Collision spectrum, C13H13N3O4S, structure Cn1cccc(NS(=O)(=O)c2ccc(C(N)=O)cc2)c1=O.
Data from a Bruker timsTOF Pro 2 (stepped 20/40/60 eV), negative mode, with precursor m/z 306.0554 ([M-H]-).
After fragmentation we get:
93.034 ; intensité 7 | 108.033 ; intensité 10 | 118.030 ; intensité 4 | 120.046 ; intensité 25 | 123.057 ; intensité 13 | 136.041 ; intensité 20 | 184.007 ; intensité 7 | 199.074 ; intensité 2 | 215.082 ; intensité 9 | 226.061 ; intensité 3 | 227.070 ; intensité 3 | 242.093 ; intensité 9 | 306.056 ; intensité 100
Collision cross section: 171.8
